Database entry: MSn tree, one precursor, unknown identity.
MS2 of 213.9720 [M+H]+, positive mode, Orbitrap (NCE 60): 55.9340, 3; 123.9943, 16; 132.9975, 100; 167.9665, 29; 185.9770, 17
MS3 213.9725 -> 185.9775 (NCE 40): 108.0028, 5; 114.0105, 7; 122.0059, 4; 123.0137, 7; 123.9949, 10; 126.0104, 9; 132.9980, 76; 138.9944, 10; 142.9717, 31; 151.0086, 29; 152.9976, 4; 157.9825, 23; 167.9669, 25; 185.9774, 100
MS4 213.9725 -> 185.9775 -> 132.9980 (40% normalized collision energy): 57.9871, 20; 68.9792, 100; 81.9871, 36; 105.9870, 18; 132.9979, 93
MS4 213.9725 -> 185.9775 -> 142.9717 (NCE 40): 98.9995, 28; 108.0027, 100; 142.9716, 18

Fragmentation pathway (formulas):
C8H5ClNO2S+ -(CO)-> C7H5ClNOS+ -(ClH2O)-> C7H3NS+
C8H5ClNO2S+ -(CO)-> C7H5ClNOS+ -(CHNO)-> C6H4ClS+
Which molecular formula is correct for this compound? C8H4ClNO2S. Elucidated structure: O=C(O)c1nc2cc(Cl)ccc2s1.
